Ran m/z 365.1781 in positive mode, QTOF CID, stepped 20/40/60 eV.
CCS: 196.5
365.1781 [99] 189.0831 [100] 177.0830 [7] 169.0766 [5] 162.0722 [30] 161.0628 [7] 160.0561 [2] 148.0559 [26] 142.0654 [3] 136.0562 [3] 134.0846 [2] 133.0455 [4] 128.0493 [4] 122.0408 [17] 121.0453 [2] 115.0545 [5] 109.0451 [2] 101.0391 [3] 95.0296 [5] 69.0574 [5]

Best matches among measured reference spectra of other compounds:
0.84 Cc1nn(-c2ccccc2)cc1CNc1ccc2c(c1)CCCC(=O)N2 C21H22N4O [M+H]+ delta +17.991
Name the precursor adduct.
[M+H]+
Formula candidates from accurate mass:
C21H21FN4O (+2.4 ppm), C15H28F4O3S (+3.6 ppm), C18H31ClFO2P (-7.1 ppm); 66 CHNOPSFCl formulas within 10 ppm
Molecular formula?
C21H21FN4O
Characteristic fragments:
109.0451 = fluorobenzyl
functional_groups:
lactam, aniline nitrogen, benzene ring, pyrazole, aryl fluoride
Tentative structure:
Cc1nn(-c2ccccc2F)cc1CNc1ccc2c(c1)CCCC(=O)N2
Structure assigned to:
7-({[1-(2-fluorophenyl)-3-methyl-1H-pyrazol-4-yl]methyl}amino)-2,3,4,5-tetrahydro-1H-1-benzazepin-2-one
